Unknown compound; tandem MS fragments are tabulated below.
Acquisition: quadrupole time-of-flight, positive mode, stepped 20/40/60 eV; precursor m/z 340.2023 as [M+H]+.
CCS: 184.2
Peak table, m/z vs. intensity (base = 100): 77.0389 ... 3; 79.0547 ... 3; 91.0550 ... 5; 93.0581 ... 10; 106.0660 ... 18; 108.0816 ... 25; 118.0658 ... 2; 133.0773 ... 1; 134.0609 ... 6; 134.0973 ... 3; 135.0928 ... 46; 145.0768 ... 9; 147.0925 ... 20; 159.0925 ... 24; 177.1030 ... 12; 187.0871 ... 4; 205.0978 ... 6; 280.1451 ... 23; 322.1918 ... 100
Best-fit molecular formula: C20H25N3O2
Structure, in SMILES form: CC(=O)Nc1ccc(C)cc1NCC(=O)N(c1ccccc1)C(C)C
